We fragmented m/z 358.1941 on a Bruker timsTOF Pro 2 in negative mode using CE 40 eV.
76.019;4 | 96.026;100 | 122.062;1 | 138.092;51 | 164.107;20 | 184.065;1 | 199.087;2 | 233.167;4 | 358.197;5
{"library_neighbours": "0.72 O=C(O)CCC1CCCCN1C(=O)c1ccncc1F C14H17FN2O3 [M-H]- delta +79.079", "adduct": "[M-H]-", "formula": "C20H26FN3O2", "precursor_ion": "C20H25FN3O2-", "name": "N-[1-(3-fluoropyridine-4-carbonyl)-2-methylpiperidin-4-yl]bicyclo[4.1.0]heptane-1-carboxamide", "smiles": "CC1CC(NC(=O)C23CCCCC2C3)CCN1C(=O)c1ccncc1F"}
